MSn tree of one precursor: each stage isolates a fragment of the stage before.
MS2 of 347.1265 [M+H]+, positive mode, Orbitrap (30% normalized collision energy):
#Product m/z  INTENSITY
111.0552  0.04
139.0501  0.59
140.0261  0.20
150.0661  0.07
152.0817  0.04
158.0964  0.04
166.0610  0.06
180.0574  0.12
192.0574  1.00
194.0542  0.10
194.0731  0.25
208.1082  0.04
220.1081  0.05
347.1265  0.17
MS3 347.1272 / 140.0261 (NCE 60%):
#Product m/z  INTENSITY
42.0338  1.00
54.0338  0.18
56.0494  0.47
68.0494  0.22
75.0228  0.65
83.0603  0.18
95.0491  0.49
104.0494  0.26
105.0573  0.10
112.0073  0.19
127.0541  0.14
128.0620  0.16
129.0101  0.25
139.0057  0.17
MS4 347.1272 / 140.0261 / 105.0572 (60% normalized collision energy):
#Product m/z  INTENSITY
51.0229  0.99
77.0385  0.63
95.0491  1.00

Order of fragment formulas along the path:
C17H20ClN4O2+, minus C10H13N3O2 gives C7H7ClN+, minus Cl gives C7H7N+
formula	C17H19ClN4O2
smiles	COc1nccc(C(=O)NCC2CCN(c3ccc(Cl)cc3)C2)n1
